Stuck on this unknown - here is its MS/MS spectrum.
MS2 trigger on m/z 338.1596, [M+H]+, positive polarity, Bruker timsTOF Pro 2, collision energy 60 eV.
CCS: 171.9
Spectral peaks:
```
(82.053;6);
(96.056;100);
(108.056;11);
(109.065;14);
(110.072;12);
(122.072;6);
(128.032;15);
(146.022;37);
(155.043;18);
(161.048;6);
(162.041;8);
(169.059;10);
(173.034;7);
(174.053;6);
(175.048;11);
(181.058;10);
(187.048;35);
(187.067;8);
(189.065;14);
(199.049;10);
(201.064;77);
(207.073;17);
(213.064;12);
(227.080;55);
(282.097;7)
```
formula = C16H18F3N5
smiles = FC(F)(F)c1cccc(N2CCC(c3nncn3C3CC3)CC2)n1
